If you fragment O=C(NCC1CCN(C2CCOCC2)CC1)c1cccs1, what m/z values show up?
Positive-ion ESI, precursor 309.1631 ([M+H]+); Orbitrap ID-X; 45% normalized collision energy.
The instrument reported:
67.054 37.0 = C5H7+ | 98.096 100.0 = C6H12N+ | 110.096 34.8 = C7H12N+ | 110.990 94.9 = C5H3OS+ | 182.154 81.8 = C11H20NO+ | 225.106 32.8 = C11H17N2OS+ | 237.106 52.8 = C12H17N2OS+ | 309.163 65.8 = C16H25N2O2S+
